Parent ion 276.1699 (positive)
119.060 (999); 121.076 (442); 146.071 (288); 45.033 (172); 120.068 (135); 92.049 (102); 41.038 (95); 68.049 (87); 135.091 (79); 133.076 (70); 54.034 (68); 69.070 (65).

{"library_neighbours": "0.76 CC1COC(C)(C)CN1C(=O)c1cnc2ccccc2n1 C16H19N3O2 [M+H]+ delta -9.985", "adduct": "[M+H]+", "neutral_mass": "275.1634", "formula": "C15H21N3O2", "precursor_ion": "C15H22N3O2+", "smiles": "C(C)C1(C)COCCN1C(=O)c1ccnc(C2CC2)n1", "instrument": "Orbitrap ID-X", "collision_energy": "NCE 60%"}
